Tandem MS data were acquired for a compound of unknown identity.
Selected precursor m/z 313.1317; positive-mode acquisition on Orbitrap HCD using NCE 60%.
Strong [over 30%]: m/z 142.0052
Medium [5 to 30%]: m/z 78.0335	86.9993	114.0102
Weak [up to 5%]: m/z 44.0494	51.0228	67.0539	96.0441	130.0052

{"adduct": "[M+H]+", "formula": "C15H21ClN2O3", "smiles": "Cn1cc(Cl)cc1C(=O)N1CCCC(C(C)(C)C(=O)O)C1"}
